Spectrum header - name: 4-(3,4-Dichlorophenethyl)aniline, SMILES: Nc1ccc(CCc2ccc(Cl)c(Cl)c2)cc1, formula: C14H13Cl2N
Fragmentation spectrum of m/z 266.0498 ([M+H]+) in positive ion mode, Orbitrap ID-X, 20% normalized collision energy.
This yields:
high, 30-100% at m/z 266.0500 [C14H14Cl2N+].
mid, 5-30% at m/z 106.0650 [C7H8N+]	172.9920 [C8H7Cl2+].
low, 0-5% at m/z 107.0728 [C7H9N+]	120.0806 [C8H10N+].
